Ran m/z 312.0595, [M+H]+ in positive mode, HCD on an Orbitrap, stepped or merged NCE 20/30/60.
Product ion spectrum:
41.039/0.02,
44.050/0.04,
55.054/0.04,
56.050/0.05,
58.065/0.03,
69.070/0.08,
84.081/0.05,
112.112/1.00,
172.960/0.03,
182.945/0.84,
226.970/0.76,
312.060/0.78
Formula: C14H18BrNO2
Smiles: O=C(OCCN1CCCCC1)c1ccc(Br)cc1
